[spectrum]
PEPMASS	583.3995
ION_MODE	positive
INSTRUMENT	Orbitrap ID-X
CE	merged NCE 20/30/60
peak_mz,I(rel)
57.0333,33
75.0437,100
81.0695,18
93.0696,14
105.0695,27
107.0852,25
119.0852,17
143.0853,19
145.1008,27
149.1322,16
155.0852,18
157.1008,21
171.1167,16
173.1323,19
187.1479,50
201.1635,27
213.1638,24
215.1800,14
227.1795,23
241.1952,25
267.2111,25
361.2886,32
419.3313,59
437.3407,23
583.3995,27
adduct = [M+H-2H2O]+
neutral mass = 618.4132
fragments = 419.3313 C30H43O+; 361.2886 C27H37+; 187.1479 C14H19+; 75.0437 C3H7O2+; 57.0333 C3H5O+
formula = C36H58O8
rdbe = 8
groups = alcohol; glycoside
smiles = O1CC23CCC(C)(C)CC2C12C=CC1C4(C)CCC(OC5OC(C)C(O)C(O)C5O)C(C)(CO)C4CCC1(C)C2(C)CC3O
main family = Apiaceae
